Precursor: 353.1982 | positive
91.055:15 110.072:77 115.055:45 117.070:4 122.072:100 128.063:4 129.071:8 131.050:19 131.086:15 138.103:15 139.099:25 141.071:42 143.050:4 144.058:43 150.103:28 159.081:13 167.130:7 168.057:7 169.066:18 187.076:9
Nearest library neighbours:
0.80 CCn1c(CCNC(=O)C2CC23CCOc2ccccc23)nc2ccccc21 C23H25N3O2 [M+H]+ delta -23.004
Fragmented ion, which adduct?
[M+H]+
Suggest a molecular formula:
C20H24N4O2
Structure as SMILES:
Cn1c(CNC(=O)C2CC23CCOc2ccccc23)nnc1C1CCC1
Which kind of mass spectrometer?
Bruker timsTOF Pro 2
Which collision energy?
60 eV
